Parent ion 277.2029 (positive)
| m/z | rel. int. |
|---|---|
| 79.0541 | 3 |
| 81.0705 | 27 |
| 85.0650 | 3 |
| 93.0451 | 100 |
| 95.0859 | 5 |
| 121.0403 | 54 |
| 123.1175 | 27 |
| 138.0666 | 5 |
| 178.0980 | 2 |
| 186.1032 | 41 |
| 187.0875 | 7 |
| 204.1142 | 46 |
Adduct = [M+H]+
Formula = C15H24N4O
Rdbe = 6
Smiles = Cc1cnc(C(=O)NC2CC(C)(C)NC(C)(C)C2)cn1
Instrument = Bruker timsTOF Pro 2
Collision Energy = 40 eV
Ccs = 167.2
